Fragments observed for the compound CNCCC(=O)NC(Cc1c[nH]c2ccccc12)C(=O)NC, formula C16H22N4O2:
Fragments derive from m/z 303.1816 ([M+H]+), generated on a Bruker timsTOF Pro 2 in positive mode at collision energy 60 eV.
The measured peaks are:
BIG PEAKS, 30-100% | 132.0810 115.0545 130.0655 142.0656 117.0574 159.0921 144.0812
MID-SIZE PEAKS, 5-30% | 170.0610 158.0848 183.0919 117.0702 127.0552
SMALL PEAKS, 0-5% | 105.0699 169.0757 91.0552 140.0503
